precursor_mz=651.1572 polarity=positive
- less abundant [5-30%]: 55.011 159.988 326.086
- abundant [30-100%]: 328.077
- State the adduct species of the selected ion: [2M+H]+
- What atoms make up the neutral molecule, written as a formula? C15H17Cl2N3O
- Determine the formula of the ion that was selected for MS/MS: C30H35Cl4N6O2+
- MS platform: Bruker timsTOF Pro 2
- Collision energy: 20 eV
- Collision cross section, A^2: 228.2
